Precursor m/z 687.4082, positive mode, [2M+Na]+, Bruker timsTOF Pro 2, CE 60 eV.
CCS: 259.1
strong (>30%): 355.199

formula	C19H28N2O3
fragments	355.199 C19H28N2NaO3+
rdbe	7
